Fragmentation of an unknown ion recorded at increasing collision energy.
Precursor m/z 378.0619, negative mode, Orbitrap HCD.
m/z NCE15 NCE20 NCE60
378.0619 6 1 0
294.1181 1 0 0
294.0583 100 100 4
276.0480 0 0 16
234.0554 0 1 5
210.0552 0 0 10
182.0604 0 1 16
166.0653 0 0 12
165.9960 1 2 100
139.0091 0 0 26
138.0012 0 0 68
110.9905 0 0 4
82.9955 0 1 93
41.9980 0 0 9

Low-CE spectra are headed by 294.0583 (C17H12NO2S-); high-CE spectra are headed by 165.9960 (C7H4NO2S-).
adduct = [M-H]-
fragments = 294.0583 C17H12NO2S-, 276.0480 C17H10NOS-, 210.0552 C13H8NO2-, 182.0604 C12H8NO-, 166.0653 C12H8N-, 165.9960 C7H4NO2S-, 139.0091 C6H5NOS-, 138.0012 C6H4NOS-
formula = C21H17NO2S2
smiles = O=C(NCC(O)(c1ccsc1)c1cccs1)c1cccc2ccccc12
